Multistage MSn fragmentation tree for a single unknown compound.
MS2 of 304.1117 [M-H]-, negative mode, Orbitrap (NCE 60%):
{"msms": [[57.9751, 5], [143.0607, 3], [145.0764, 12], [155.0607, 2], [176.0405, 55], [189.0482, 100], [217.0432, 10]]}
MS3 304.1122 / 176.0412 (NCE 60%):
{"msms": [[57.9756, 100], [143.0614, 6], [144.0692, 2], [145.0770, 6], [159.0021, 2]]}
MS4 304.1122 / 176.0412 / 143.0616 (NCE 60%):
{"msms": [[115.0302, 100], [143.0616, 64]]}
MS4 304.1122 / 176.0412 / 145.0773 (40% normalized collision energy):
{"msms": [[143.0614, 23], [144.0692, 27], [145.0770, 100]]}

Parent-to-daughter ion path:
C15H18N3O2S-, minus C6H10NO2 gives C9H8N2S-, minus HS gives C9H7N2-
Based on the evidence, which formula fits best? C15H19N3O2S
Structure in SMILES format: Cc1ccc2[nH]c(SCC(=O)N3CCOCC3)nc2c1C
